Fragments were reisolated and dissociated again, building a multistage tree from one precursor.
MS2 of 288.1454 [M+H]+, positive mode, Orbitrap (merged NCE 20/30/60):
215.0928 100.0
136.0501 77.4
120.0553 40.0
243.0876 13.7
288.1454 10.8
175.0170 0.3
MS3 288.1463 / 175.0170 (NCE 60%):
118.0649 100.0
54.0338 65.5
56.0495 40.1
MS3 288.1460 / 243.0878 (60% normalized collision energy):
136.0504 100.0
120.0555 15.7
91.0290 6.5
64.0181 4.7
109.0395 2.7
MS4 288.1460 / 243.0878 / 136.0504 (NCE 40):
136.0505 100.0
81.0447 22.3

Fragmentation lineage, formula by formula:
C14H18N5O2+, minus C2H7N gives C12H11N4O2+
1. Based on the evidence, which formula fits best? C14H17N5O2
2. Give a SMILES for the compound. CN(C)C(=O)C1CCCN1C(=O)c1nccn2ccnc12
